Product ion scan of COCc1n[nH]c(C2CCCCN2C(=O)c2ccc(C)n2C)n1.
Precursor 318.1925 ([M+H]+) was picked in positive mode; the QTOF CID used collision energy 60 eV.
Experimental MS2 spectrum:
strong (>30%): 122.0608 [C7H8NO+]
medium (5-30%): 77.0391 [C6H5+] 94.0657 [C6H8N+]
weak (<5%): 92.0501 [C6H6N+] 93.0580 [C6H7N+] 133.0641 134.0717 [C7H8N3+]
Ion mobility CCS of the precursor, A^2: 175.6
